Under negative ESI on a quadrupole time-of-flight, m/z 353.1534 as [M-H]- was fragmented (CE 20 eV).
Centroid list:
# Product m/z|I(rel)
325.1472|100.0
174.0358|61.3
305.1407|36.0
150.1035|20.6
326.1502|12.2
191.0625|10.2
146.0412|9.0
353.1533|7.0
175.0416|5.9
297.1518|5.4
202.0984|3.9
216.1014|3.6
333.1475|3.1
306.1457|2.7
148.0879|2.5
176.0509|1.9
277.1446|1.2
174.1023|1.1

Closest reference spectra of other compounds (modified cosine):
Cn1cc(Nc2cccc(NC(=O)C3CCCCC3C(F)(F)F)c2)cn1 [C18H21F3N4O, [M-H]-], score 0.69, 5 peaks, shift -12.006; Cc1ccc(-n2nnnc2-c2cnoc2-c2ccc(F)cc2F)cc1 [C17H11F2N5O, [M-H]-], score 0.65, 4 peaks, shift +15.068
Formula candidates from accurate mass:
C18H19FN6O (+0.7 ppm), C12H24ClF5N4 (-0.8 ppm), C14H24F2N2O6 (+1.2 ppm), C25H22O2 (-3.7 ppm), C17H24ClFN4O (-4.5 ppm); 63 CHNOPSFCl formulas within 10 ppm
Composition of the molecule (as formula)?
C18H19FN6O
Fragment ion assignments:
333.1475 C18H17N6O-, 216.1014 C11H12N4O-, 150.1035 C8H12N3-
Which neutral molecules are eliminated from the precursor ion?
FH (hydrogen fluoride) to 333.1475
Groups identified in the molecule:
amide, benzene ring, piperidine, pyrazole, aryl fluoride
Identify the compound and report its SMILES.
O=C(c1cn(Cc2cccc(F)c2)nn1)N1CCCC(c2ccn[nH]2)C1
